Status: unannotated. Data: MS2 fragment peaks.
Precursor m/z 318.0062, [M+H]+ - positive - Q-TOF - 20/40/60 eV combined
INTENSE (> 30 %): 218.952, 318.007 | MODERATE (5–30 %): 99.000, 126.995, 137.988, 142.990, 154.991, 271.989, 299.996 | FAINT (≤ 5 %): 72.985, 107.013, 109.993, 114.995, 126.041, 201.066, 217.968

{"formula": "C9H8ClN5O4S", "groups": "carboxylic acid; aniline nitrogen; sulfonamide; benzene ring; aryl chloride", "name": "2-chloro-4-[(2-methyl-2H-1,2,3,4-tetrazol-5-yl)sulfamoyl]benzoic acid", "smiles": "Cn1nnc(NS(=O)(=O)c2ccc(C(=O)O)c(Cl)c2)n1"}
